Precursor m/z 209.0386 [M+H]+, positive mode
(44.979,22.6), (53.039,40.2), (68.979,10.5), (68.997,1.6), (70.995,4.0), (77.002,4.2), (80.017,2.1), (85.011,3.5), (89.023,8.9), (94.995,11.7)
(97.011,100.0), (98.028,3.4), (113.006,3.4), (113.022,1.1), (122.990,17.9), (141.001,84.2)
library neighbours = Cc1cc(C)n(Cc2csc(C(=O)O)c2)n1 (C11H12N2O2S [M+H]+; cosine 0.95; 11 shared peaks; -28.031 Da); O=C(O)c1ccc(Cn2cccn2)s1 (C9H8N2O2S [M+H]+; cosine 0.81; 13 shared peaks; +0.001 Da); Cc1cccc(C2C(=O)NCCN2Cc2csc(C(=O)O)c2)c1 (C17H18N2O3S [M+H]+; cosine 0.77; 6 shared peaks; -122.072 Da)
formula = C9H8N2O2S
rdbe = 7
class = Thiophene carboxylic acids and derivatives
smiles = O=C(O)c1cc(Cn2cccn2)cs1
instrument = Orbitrap ID-X
collision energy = NCE 60
